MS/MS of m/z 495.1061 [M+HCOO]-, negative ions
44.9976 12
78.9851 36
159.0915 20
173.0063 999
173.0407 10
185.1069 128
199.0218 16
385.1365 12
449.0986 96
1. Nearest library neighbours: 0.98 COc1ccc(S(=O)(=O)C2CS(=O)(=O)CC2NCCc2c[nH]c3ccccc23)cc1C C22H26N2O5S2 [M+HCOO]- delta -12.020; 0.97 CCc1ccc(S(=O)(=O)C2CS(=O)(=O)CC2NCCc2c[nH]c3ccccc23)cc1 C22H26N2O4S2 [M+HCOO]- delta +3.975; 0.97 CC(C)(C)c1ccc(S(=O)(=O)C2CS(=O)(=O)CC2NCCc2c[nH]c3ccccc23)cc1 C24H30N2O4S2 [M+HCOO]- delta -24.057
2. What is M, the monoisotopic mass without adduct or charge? 450.1083
3. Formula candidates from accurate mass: C24H19F5OS (+0.5 ppm), C14H27ClN2O10S (+0.9 ppm), C21H23FN2O4S2 (-1.0 ppm); 171 CHNOPSFCl formulas within 5 ppm
4. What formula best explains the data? C21H23FN2O4S2
5. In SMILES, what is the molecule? Cc1cc(S(=O)(=O)C2CS(=O)(=O)CC2NCCc2c[nH]c3ccccc23)ccc1F
6. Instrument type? Orbitrap ID-X
7. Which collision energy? NCE 20%
